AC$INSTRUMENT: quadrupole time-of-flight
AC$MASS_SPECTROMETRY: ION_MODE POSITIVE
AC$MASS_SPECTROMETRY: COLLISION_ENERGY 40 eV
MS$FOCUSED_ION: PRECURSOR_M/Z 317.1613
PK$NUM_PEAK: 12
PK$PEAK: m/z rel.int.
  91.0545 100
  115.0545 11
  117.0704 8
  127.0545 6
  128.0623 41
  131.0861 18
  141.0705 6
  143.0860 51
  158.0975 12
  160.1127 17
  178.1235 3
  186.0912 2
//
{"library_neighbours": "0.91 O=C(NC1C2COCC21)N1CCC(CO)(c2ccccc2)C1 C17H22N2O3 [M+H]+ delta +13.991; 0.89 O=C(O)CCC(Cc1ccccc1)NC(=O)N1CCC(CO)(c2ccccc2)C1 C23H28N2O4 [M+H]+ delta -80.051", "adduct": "[M+H]+", "candidate_formulas": "C16H20N4O3 (+1.5 ppm), C14H25N2O4P (-3.7 ppm), C10H21N8O2P (+4.8 ppm); 36 CHNOPSFCl formulas within 10 ppm", "formula": "C16H20N4O3", "fragments": "143.0860 C11H11+, 128.0623 C10H8+, 91.0545 C7H7+", "smiles": "Cc1nonc1CNC(=O)N1CCC(CO)(c2ccccc2)C1"}
